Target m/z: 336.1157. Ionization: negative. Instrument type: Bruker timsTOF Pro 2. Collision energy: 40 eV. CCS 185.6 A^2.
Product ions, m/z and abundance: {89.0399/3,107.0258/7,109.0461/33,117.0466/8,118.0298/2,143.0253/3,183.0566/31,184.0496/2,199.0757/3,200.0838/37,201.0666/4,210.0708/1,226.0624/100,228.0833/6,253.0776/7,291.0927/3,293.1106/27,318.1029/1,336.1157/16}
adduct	[M-H]-
candidate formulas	C19H16FN3O2 (+1.0 ppm), C10H19N5O8 (-1.1 ppm), C9H22F3N5OS2 (+3.5 ppm); 59 CHNOPSFCl formulas within 10 ppm
formula	C19H16FN3O2
precursor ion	C19H15FN3O2-
fragments	228.0833 C14H11FNO-, 226.0624 C12H8N3O2-, 183.0566 C11H7N2O-, 109.0461 C7H6F-
smiles	c1cc(-c2nc(C)cc(=O)[nH]2)ccc1NC(=O)c1cc(F)ccc1C
